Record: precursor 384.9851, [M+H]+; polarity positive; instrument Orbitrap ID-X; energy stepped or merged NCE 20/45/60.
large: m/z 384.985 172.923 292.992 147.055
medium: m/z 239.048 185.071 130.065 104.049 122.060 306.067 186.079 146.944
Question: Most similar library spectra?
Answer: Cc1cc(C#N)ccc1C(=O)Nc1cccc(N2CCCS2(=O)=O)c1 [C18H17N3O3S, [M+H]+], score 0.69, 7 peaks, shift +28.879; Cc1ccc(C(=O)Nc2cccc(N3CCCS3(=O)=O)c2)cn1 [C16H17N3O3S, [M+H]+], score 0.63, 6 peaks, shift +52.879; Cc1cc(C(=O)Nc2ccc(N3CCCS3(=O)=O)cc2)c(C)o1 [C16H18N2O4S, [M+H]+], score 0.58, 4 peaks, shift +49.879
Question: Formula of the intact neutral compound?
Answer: C14H13BrN2O4S
Question: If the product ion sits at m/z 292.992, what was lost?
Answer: C2H4O2S
Question: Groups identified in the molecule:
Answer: amide; aniline nitrogen; sulfonamide; benzene ring; furan; aryl bromide
Question: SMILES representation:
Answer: O=C(Nc1cccc(N2CCCS2(=O)=O)c1)c1ccc(Br)o1
